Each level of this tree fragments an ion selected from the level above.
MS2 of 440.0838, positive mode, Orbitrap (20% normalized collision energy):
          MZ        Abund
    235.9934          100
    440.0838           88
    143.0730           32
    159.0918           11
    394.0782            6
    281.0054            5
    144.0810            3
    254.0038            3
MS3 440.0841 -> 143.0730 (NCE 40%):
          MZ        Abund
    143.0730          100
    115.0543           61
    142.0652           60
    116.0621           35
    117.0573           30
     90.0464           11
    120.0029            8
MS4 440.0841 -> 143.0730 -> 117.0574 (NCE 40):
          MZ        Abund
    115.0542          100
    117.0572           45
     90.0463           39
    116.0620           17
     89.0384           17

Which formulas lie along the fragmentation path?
C22H19ClN3O3S+ -(C12H10ClN2O3S)-> C10H9N+ -(C2H2)-> C8H7N+
Adduct	[M+H]+
Formula	C22H18ClN3O3S
Class	Amino acids, peptides, and analogues
Smiles	Cc1nc(-c2ccccc2Cl)sc1C(=O)NC(Cc1c[nH]c2ccccc12)C(=O)O
